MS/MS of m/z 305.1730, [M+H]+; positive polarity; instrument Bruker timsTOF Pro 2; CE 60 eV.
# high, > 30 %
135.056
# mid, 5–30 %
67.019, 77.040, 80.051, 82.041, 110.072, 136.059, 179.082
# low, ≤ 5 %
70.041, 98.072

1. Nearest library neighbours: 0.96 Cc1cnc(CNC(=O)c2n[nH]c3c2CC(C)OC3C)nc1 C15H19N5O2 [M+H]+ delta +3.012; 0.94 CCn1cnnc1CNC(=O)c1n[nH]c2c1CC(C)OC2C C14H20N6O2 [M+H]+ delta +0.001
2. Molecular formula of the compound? C14H20N6O2
3. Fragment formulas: 179.082 C9H11N2O2+; 135.056 C7H7N2O+; 110.072 C5H8N3+; 98.072 C4H8N3+; 82.041 C3H4N3+
4. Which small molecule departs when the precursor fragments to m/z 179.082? C5H10N4
5. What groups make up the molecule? amide; pyrazole
6. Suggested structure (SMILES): N(Cc1ncnn1CC)C(=O)c1n[nH]c2c1CC(C)OC2C
